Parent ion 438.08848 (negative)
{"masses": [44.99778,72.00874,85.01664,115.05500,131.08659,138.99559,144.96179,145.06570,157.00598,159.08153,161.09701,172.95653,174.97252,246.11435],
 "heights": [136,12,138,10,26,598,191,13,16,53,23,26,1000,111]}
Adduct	[M+HCOO]-
Formula	C20H21Cl2NO3
Smiles	O=C(NCC1(c2ccccc2)CCOCC1)C(O)c1cc(Cl)cc(Cl)c1
Instrument	Orbitrap ID-X
Collision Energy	NCE 60
